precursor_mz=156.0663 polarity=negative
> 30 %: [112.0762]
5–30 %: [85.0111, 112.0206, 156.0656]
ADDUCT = [M-H]-
FORMULA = C7H11NO3
GROUPS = carboxylic acid; lactam
SMILES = CN1C(=O)CCC1CC(=O)O
INSTRUMENT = Orbitrap ID-X
COLLISION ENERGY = NCE 30%
